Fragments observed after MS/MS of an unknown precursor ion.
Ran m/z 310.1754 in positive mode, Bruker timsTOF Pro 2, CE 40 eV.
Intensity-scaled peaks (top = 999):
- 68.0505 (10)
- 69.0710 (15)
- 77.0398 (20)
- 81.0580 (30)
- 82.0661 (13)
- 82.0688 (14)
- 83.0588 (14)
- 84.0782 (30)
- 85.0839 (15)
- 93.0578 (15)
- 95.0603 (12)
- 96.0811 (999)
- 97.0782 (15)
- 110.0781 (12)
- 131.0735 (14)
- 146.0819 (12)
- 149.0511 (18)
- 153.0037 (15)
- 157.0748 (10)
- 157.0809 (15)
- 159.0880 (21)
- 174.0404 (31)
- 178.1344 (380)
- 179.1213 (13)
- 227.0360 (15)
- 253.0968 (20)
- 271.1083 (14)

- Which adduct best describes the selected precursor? [M+Na]+
- Neutral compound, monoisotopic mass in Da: 287.1858
- Write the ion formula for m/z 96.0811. C6H10N+
- Formula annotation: C14H21N7
- Proposed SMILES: Cc1cnn(CC2CCCN2Cc2nnnn2C2CC2)c1
